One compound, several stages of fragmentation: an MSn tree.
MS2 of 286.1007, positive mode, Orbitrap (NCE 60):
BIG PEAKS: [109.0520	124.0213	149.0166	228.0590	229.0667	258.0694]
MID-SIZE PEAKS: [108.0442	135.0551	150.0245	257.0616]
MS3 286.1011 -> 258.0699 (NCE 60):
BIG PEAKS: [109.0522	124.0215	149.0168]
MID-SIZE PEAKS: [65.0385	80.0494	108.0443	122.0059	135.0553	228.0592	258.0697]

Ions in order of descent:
C15H16N3OS+ -(C2H4)-> C13H12N3OS+
ADDUCT: [M+H]+
FORMULA: C15H15N3OS
SMILES: CCOc1ccc(Nc2ncnc3sc(C)cc23)cc1
